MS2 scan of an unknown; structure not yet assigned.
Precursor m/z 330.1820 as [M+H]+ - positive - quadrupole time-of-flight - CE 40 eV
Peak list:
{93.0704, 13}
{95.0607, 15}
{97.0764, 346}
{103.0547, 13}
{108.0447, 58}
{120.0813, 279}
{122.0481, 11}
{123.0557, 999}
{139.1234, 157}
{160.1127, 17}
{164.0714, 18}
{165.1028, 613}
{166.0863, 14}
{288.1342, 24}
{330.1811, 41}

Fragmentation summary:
165.1028 C9H13N2O+; 123.0557 C6H7N2O+; 97.0764 C5H9N2+
Neutral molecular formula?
C18H23N3O3
Equivalents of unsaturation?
9
Can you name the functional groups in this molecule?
carboxylic acid; amide; benzene ring; pyrazole
What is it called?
2-[4-(3,5-dimethyl-1-propyl-1H-pyrazole-4-amido)phenyl]propanoic acid
Annotation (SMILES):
CCCn1nc(C)c(C(=O)Nc2ccc(C(C)C(=O)O)cc2)c1C
